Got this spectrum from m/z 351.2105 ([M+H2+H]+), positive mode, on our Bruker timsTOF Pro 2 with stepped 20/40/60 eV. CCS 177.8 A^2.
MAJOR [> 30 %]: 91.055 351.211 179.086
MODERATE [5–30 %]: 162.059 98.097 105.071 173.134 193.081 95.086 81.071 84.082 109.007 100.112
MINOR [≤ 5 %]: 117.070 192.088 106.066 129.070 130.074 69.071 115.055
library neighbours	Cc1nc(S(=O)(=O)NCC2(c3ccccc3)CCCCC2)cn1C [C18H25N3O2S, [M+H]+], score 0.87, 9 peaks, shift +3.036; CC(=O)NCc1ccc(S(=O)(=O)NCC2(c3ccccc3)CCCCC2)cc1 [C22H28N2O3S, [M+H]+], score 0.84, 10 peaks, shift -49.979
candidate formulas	C19H28N2O2S (+1.2 ppm), C14H23F3N6O (-2.8 ppm), C24H25FO (-3.9 ppm), C12H25FN8OS (+5.6 ppm), C11H25ClN10O (-7.4 ppm); 43 CHNOPSFCl formulas within 10 ppm
formula	C19H28N2O2S
fragments	193.081 C10H13N2S+; 173.134 C13H17+; 162.059 C6H12NO2S+; 105.071 C8H9+; 98.097 C6H12N+; 95.086 C7H11+; 91.055 C7H7+; 81.071 C6H9+
smiles	C1C(C)CCCN1S(=O)(=O)N1CC2CCCCC21c1ccccc1
